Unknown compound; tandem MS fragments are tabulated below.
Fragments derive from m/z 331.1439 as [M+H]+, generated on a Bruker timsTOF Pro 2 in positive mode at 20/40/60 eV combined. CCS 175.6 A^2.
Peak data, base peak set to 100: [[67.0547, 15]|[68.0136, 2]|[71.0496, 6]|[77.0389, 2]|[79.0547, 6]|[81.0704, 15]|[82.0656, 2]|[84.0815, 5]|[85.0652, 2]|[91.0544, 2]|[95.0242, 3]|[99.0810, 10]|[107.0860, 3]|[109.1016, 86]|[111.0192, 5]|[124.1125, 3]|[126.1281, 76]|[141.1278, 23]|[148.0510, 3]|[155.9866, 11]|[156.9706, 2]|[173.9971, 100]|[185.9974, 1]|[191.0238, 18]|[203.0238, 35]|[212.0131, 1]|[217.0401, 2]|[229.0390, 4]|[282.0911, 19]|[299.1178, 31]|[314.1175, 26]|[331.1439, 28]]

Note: [M+H]+ assumed; M = 331.1439 - 1.0073 = 330.1366 Da.
Candidates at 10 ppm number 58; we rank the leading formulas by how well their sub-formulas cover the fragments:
C13H22N4O4S +1.4 ppm, 99%
C11H24FN2O6P +3.1 ppm, 94%
C11H24F2N4OS2 +2.0 ppm, 92%
C10H20F2N4O6 +4.6 ppm, 90%
Assigned: C13H22N4O4S; ppm error +1.4; rings + double bonds 5.
MS2 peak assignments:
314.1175 C13H20N3O4S+, loss of ammonia (H3N)
299.1178 C12H19N4O3S+, loss of methanol (CH4O)
282.0911 C12H16N3O3S+, loss of CH7NO
173.9971 C4H4N3O3S+, loss of C9H19NO
141.1278 C9H17O+, loss of C4H6N4O3S
126.1281 C8H16N+, loss of C5H7N3O4S
109.1016 C8H13+, loss of C5H10N4O4S
81.0704 C6H9+, loss of C7H14N4O4S
67.0547 C5H7+, loss of C8H16N4O4S
The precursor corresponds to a C13H22N4O4S species with structure O=C(NC1CC(OC)C1(CC)CC)c1c[nH]nc1S(N)(=O)=O.
